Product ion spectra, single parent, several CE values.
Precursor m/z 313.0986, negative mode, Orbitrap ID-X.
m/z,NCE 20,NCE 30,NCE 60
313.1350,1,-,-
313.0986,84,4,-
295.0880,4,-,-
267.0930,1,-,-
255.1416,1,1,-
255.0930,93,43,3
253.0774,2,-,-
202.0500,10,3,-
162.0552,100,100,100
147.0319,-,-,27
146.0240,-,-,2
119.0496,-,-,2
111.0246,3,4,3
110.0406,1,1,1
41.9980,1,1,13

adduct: [M-H]-
fragments: 255.0930 C15H12FN2O-, 202.0500 C11H8NO3-, 162.0552 C9H8NO2-, 147.0319 C8H5NO2-, 41.9980 CNO-
formula: C17H15FN2O3
smiles: O=C(COc1cccc2c1CCNC2=O)Nc1ccc(F)cc1
